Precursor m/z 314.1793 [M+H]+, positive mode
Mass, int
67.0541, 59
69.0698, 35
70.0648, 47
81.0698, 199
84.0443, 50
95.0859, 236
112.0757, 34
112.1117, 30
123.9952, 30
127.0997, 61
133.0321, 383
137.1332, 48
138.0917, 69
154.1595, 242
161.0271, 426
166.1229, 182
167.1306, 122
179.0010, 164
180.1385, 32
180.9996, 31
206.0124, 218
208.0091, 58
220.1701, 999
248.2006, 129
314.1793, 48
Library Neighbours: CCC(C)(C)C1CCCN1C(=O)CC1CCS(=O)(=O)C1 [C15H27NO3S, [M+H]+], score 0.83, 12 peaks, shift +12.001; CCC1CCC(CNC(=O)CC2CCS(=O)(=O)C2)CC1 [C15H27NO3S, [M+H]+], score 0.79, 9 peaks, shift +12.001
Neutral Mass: 313.1712
Candidate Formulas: C16H27NO3S (+2.7 ppm), C14H29F2NS2 (+3.4 ppm), C12H27NO8 (-5.2 ppm), C8H24ClN9O2 (-6.8 ppm); 21 CHNOPSFCl formulas within 10 ppm
Formula: C16H27NO3S
Fragments: 220.1701 C14H22NO+, 161.0271 C6H9O3S+, 133.0321 C5H9O2S+
Smiles: O=C(CC1CCS(=O)(=O)C1)N1CCCC1C1CCCCC1
Instrument: Bruker timsTOF Pro 2
Collision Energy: 40 eV
Ccs: 174.2
